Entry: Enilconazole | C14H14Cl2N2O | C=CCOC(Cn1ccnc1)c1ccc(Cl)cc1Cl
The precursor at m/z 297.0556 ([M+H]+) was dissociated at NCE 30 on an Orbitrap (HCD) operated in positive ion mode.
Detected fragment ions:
- major (above 30% of base peak): 297.0562 [C14H15Cl2N2O+], 255.0090 [C11H9Cl2N2O+], 200.9872 [C9H7Cl2O+], 176.0390 [C11H9Cl+], 158.9764 [C7H5Cl2+], 109.0760 [C6H9N2+], 69.0447 [C3H5N2+]
- moderate (5-30%): 41.0387 [C3H5+]
